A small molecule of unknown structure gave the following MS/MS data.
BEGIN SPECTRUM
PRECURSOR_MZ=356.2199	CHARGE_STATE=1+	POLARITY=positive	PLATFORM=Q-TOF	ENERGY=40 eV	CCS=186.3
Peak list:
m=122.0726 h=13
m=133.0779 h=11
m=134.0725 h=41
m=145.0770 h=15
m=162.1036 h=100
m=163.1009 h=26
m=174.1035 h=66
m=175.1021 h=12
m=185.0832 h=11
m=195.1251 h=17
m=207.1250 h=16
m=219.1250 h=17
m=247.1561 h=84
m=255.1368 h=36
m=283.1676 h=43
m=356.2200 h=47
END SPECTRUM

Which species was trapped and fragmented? [M+H]+
Give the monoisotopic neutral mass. 355.2121
What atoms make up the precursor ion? C18H26N7O+
Major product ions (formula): 247.1561 C13H19N4O+, 174.1035 C10H12N3+, 162.1036 C9H12N3+
Q: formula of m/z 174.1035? C10H12N3+
What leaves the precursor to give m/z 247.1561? C5H7N3
Give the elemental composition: C18H25N7O
RDBE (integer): 10
Substructures: amide, aniline nitrogen, pyrrolidine, pyrimidine
Connectivity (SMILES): Cc1cnc(NC2CCN(c3nc(C(=O)N(C)C)nc(C)c3C)C2)nc1
